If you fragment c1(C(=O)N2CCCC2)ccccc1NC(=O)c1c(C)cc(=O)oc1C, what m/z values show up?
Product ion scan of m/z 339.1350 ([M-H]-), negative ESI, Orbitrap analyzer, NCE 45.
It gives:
41.003 6 C2HO-
79.055 26 C6H7-
81.034 26 C5H5O-
92.050 5 C6H6N-
105.034 10 C7H5O-
117.045 4 C7H5N2-
120.045 13 C7H6NO-
123.044 100 C7H7O2-
135.056 8 C7H7N2O-
149.024 20 C8H5O3-
189.102 39 C11H13N2O-
190.086 5
213.103 7
224.071 5 C14H10NO2-
225.079 8 C14H11NO2-
339.134 6 C19H19N2O4-
